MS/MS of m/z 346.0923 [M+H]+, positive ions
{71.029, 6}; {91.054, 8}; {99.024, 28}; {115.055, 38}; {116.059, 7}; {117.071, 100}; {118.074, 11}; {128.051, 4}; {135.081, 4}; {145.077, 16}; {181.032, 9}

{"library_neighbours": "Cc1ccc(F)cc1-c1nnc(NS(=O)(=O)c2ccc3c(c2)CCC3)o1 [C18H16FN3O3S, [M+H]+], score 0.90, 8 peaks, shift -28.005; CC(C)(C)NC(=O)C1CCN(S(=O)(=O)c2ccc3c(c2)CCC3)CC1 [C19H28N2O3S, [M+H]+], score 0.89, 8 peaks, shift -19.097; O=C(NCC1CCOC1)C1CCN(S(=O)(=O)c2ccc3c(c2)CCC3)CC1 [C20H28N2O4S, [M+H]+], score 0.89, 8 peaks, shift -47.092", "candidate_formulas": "C15H17F2NO4S (+1.1 ppm), C11H16F4N3O3P (-4.4 ppm), C11H20ClNO9 (+6.9 ppm); 83 CHNOPSFCl formulas within 10 ppm", "formula": "C15H17F2NO4S", "fragments": "181.032 C9H9O2S+; 128.051 C6H7FNO+; 115.055 C9H7+; 99.024 C5H4FO+; 91.054 C7H7+; 71.029 C4H4F+", "smiles": "O=C(O)C1CN(S(=O)(=O)c2ccc3c(c2)CCC3)CCC1(F)F", "instrument": "Bruker timsTOF Pro 2", "collision_energy": "40 eV", "ccs": "171.2"}
